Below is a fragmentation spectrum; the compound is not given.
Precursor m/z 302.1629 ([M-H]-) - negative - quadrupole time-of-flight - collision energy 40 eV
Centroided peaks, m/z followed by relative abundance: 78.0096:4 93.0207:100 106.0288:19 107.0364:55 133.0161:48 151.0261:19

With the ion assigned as [M-H]-, the free molecule has mass 302.1629 + 1.0073 = 303.1702.
Elemental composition C15H21N5O2 (+2.1 ppm, RDBE 8), picked from 14 formulas within 10 ppm.
Assigned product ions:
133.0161 C5HN4O-, loss of C10H19NO
107.0364 C4H3N4-, loss of C11H17NO2
93.0207 C3HN4-, loss of C12H19NO2
78.0096 C3N3-, loss of C12H20N2O2
Bond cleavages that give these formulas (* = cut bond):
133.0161 *C(=O)Cn1cnc(C#N)n1
107.0364 *Cn1cnc(C#N)n1
93.0207 *n1cnc(C#N)n1
78.0096 *Cn1cnc(*)n1
These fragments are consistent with 1-(2-{7,7-dimethyl-6-oxa-9-azaspiro[4.5]decan-9-yl}-2-oxoethyl)-1H-1,2,4-triazole-3-carbonitrile, C15H21N5O2 (c1(C#N)ncn(CC(=O)N2CC(C)(C)OC3(CCCC3)C2)n1).
